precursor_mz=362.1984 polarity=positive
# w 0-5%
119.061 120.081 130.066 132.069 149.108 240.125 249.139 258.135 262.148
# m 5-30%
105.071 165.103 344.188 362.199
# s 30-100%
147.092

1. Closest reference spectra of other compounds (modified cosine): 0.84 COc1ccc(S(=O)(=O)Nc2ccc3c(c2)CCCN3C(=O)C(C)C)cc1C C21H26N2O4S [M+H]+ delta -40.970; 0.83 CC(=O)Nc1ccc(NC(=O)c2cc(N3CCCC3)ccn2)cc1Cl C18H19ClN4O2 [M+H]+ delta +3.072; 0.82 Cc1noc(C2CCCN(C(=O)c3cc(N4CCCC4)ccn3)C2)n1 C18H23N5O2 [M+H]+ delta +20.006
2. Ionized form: [M+H]+
3. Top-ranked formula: C21H23N5O
4. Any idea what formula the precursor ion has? C21H24N5O+
5. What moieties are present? amide, benzene ring, pyridine, pyrrolidine, pyrazole
6. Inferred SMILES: N(C(=O)c1cc(N2CCCC2)ccn1)c1ccnn1CCc1ccccc1
7. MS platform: Bruker timsTOF Pro 2
8. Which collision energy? 40 eV
